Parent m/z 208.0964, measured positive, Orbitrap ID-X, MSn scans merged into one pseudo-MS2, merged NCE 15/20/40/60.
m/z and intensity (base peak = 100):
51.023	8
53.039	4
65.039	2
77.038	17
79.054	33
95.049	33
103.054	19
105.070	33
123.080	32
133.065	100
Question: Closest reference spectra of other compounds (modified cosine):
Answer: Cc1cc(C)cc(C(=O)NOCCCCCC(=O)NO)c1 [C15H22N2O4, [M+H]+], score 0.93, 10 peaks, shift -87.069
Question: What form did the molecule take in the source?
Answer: [M+H]+
Question: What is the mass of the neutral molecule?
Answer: 207.0895
Question: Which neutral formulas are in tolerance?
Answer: C9H15F2NS (-1.0 ppm), C11H13NO3 (-2.0 ppm), C6H14ClN5O (+2.1 ppm), C5H14N5O2P (+3.0 ppm)
Question: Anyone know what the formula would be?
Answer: C11H13NO3
Question: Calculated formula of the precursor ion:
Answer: C11H14NO3+
Question: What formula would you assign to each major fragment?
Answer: 133.065 C9H9O+, 105.070 C8H9+, 103.054 C8H7+, 77.038 C6H5+
Question: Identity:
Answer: 3,5-dimethylbenzoic acid glycine
Question: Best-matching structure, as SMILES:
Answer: Cc1cc(C)cc(C(=O)NCC(=O)O)c1
